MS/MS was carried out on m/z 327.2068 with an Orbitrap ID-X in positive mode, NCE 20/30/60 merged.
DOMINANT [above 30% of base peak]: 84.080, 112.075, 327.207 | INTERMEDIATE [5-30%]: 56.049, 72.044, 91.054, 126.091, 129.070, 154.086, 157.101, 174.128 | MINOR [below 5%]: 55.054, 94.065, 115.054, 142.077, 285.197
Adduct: [M+H]+
Formula: C20H26N2O2
Smiles: CC(=O)N1CCC(C(=O)N2CC3(CC(c4ccccc4)C3)C2)CC1
